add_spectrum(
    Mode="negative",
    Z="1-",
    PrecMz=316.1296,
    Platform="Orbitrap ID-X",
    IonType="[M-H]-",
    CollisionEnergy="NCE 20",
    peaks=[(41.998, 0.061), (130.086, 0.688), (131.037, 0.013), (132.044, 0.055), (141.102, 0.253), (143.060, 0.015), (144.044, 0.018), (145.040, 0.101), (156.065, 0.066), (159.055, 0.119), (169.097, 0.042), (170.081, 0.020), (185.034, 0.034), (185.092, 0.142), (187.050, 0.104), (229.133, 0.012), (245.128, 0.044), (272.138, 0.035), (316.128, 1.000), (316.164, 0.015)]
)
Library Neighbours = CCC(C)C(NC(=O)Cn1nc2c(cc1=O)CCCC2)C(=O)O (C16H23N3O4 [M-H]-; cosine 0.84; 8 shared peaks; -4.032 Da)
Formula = C16H19N3O4
Fragments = 272.138 C15H18N3O2-, 187.050 C10H7N2O2-, 185.034 C10H5N2O2-, 159.055 C9H7N2O-, 156.065 C7H10NO3-, 145.040 C8H5N2O-, 130.086 C6H12NO2-, 41.998 CNO-
Smiles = O=c1c2ccccc2cnn1CC(=O)NC(CC(C)C)C(=O)O
